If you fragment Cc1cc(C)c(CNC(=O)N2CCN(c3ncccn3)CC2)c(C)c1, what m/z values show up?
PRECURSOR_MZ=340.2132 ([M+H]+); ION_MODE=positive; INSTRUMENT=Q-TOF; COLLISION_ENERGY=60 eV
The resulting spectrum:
77.0391 6 C6H5+
79.0547 6
91.0547 14 C7H7+
103.0547 5 C8H7+
105.0699 41 C8H9+
115.0542 9 C9H7+
117.0703 11 C9H9+
118.0777 13 C9H10+
122.0718 29 C6H8N3+
133.1017 100 C10H13+
148.0877 9 C8H10N3+
149.0824 6 C7H9N4+
